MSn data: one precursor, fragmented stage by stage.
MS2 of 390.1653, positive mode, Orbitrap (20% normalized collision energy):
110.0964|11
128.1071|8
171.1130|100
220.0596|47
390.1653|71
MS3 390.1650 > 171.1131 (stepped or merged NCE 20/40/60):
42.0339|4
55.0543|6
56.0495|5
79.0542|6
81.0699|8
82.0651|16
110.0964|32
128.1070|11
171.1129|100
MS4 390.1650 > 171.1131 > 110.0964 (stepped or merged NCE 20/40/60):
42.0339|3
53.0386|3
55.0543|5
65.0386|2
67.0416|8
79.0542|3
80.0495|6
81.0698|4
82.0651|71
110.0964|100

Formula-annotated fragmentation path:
C20H25FN3O2S+ -(C12H10FNS)-> C8H15N2O2+ -(CH3NO2)-> C7H12N+
Precursor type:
[M+H]+
Which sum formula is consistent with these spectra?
C20H24FN3O2S
Can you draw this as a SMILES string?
CC(C)(NC(=O)OC1CN2CCC1CC2)c1csc(-c2ccc(F)cc2)n1
Exam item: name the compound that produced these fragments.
Ibiglustat
